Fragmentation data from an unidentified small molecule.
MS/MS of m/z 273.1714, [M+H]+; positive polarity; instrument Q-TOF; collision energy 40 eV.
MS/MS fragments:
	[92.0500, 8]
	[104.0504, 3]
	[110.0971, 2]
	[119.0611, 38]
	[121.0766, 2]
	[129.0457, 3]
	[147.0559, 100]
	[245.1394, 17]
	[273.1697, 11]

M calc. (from [M+H]+): 273.1714 - 1.0073 = 272.1641 Da
10 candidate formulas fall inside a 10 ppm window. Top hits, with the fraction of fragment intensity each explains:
C15H20N4O +1.5 ppm, 100%
C15H28S2 +3.2 ppm, 10%
C10H20F4N4 +6.3 ppm, 68%
C8H17FN10 +7.2 ppm, 41%
Given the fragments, C15H20N4O is the most plausible formula (+1.5 ppm; RDBE 8).
Assign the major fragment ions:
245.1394 C13H17N4O+, loss of ethylene (C2H4)
147.0559 C8H7N2O+, loss of C7H14N2
119.0611 C7H7N2+, loss of C8H14N2O
104.0504 C7H6N+, loss of C8H15N3O
92.0500 C6H6N+, loss of C9H15N3O
Annotation: NC1CN(C(=O)c2ccnc3c2CCN3)CC12CCC2, C15H20N4O
